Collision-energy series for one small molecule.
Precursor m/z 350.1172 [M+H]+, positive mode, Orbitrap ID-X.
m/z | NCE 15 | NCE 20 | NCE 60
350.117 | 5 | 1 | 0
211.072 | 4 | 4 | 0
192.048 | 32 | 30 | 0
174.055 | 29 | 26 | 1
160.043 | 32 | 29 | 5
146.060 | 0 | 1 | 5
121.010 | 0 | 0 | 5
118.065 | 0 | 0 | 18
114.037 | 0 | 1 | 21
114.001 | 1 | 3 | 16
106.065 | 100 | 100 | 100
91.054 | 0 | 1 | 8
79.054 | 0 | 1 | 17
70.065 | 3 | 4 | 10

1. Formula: C16H19N3O4S
2. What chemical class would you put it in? Beta lactams
3. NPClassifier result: Amino acids and Peptides / β-lactams
4. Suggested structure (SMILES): CC1(C)SC2C(NC(=O)C(N)c3ccccc3)C(=O)N2C1C(=O)O
5. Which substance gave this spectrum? Ampicillin
6. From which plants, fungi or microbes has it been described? Streptomyces niveus, Streptomyces koyangensis, Streptomyces hygroscopicus, among others
